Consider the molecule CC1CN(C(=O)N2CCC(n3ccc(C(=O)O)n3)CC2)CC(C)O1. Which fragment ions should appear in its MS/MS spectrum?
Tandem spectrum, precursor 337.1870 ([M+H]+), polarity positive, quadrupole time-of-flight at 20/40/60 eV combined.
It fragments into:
222.0881 100 C10H12N3O3+
337.1846 69
142.0871 42 C7H12NO2+
178.0984 31 C9H12N3O+
95.0246 18 C4H3N2O+
225.1605 14 C12H21N2O2+
84.0449 14 C4H6NO+
204.0779 13 C10H10N3O2+
198.1067 9
110.0606 8 C6H8NO+
84.0813 5 C5H10N+
179.0961 4
125.0354 3 C5H5N2O2+
319.1769 3 C16H23N4O3+
293.1968 3 C15H25N4O2+
113.0350 2 C4H5N2O2+
